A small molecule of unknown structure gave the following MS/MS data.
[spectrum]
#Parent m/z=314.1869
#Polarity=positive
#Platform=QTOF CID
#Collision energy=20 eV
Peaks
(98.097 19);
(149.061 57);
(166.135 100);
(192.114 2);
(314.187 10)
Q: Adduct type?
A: [M+H]+
Q: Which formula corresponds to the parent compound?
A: C18H23N3O2
Q: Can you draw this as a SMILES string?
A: CCc1ccc(C(=O)N2CCC(Cn3cccn3)CC2)c(O)c1
Q: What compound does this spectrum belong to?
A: 5-ethyl-2-{4-[(1H-pyrazol-1-yl)methyl]piperidine-1-carbonyl}phenol
